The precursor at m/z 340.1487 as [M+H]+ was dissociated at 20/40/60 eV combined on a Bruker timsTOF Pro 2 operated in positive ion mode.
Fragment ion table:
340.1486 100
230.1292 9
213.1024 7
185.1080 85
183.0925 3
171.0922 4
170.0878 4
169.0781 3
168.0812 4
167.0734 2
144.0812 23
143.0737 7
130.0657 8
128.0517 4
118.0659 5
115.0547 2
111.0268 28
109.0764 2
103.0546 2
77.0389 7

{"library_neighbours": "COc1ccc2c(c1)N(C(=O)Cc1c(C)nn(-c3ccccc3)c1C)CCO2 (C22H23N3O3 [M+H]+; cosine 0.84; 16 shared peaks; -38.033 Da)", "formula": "C19H21N3OS", "fragments": "230.1292 C13H16N3O+, 213.1024 C13H13N2O+, 185.1080 C12H13N2+, 171.0922 C11H11N2+, 168.0812 C12H10N+, 128.0517 C6H10NS+, 111.0268 C6H7S+, 77.0389 C6H5+", "groups": "amide; benzene ring; thiophene; pyrazole", "smiles": "Cc1nn(-c2ccccc2)c(C)c1CC(=O)NCCc1cccs1", "name": "2-(3,5-dimethyl-1-phenyl-1H-pyrazol-4-yl)-N-[2-(thiophen-2-yl)ethyl]acetamide"}
